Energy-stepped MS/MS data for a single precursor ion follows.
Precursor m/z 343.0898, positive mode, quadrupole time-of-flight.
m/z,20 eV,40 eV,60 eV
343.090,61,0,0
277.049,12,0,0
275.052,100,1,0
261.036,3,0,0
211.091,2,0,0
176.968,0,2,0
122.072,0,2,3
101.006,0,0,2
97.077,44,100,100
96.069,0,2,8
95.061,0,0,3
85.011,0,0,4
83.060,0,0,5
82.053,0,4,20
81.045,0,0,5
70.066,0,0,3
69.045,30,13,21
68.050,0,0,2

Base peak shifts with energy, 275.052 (C10H15N2O3S2+) first, then 97.077 (C5H9N2+) at the top of the ramp.
- Adduct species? [M+H]+
- What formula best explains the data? C13H18N4O3S2
- SMILES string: COc1ccsc1S(=O)(=O)N1CCN(C)C(c2ncc[nH]2)C1
